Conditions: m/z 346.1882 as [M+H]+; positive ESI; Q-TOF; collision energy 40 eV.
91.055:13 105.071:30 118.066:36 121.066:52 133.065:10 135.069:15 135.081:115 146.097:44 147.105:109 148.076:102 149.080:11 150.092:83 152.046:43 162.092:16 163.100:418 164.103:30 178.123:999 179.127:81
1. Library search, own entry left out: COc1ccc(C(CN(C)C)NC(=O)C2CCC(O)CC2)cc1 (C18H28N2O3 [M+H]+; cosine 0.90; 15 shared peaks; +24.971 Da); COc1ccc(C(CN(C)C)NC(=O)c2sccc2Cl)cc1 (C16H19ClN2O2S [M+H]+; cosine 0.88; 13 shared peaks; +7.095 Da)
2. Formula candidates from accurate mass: C10H29ClN7O2P (+0.1 ppm), C16H31Cl2F2N (+2.2 ppm), C17H23N5O3 (+2.4 ppm), C16H28ClN3O3 (-2.9 ppm), C15H20FN9 (-4.8 ppm); 36 CHNOPSFCl formulas within 10 ppm
3. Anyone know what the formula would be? C17H23N5O3
4. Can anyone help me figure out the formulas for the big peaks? 178.123 C11H16NO+; 152.046 C6H6N3O2+; 150.092 C9H12NO+; 148.076 C9H10NO+; 147.105 C10H13N+; 146.097 C10H12N+; 135.081 C9H11O+; 121.066 C8H9O+
5. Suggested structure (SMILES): COc1ccc(C(CN(C)C)NC(=O)Nc2cncnc2OC)cc1
